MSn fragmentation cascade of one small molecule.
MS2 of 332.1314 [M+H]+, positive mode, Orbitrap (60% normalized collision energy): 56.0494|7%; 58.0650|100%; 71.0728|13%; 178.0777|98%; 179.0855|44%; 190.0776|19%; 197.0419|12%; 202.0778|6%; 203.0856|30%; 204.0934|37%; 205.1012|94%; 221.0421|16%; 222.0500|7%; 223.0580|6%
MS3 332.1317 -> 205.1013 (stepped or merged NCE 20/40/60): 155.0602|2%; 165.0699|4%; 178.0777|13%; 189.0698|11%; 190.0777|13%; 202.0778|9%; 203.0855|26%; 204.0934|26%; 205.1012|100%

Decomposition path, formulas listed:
C18H22NO3S+ -(C2H9NO3S)-> C16H13+
formula: C18H21NO3S
smiles: CN(C)CCC1c2ccccc2C(O)c2ccccc2S1(=O)=O
